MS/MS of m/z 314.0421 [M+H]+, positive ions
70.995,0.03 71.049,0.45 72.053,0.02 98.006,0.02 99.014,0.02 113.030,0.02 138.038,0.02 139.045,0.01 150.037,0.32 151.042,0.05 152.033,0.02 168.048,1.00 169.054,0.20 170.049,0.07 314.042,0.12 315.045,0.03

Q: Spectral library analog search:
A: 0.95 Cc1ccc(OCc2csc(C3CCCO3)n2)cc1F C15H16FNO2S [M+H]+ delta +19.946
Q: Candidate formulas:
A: C12H12NO7P (-1.0 ppm), C13H12ClNO6 (-1.6 ppm), C14H13ClFNO2S (+2.8 ppm), C13H2F3N7 (+7.8 ppm); 77 CHNOPSFCl formulas within 10 ppm
Q: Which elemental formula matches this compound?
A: C14H13ClFNO2S
Q: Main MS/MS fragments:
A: 168.048 C8H10NOS+, 150.037 C8H8NS+, 71.049 C4H7O+
Q: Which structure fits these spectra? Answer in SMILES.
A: Fc1ccc(Cl)c(OCc2csc(C3CCCO3)n2)c1
Q: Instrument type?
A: Bruker timsTOF Pro 2
Q: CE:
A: stepped 20/40/60 eV
Q: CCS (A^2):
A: 164.6
